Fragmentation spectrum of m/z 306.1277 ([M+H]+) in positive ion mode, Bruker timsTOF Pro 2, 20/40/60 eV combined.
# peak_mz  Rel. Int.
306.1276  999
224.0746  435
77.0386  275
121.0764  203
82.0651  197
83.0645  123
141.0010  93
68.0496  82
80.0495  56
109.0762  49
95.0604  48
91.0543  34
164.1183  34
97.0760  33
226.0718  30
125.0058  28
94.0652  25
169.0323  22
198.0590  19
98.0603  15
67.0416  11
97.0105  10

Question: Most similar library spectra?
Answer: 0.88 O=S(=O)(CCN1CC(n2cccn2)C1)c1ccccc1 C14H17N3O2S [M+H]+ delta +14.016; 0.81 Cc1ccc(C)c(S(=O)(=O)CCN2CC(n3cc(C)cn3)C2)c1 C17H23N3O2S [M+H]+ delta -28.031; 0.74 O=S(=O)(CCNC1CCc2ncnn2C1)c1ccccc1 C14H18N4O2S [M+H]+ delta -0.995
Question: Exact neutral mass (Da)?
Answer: 305.1198
Question: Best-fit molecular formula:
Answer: C15H19N3O2S
Question: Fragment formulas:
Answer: 224.0746 C11H14NO2S+, 141.0010 C6H5O2S+, 121.0764 C7H9N2+, 82.0651 C5H8N+, 77.0386 C6H5+
Question: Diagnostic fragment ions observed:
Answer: 77.0386 = phenyl
Question: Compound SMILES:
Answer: Cc1cnn(C2CN(CCS(=O)(=O)c3ccccc3)C2)c1
Question: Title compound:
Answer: 1-{1-[2-(benzenesulfonyl)ethyl]azetidin-3-yl}-4-methyl-1H-pyrazole
